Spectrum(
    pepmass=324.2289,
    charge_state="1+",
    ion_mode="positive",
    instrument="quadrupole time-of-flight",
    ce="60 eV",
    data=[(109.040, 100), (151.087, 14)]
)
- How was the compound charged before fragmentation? [M+H]+
- State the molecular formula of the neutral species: C17H29N3O3
- Formula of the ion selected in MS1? C17H30N3O3+
- Canonical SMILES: Cc1cc(C(=O)NCC(C)(C)C2(O)CCOCC2)nn1C(C)C
